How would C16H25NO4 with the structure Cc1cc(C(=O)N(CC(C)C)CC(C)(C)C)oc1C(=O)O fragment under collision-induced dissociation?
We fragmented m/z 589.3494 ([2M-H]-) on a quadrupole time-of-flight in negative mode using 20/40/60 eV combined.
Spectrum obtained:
109.030	4
150.129	3
194.119	29
250.182	78
294.171	100
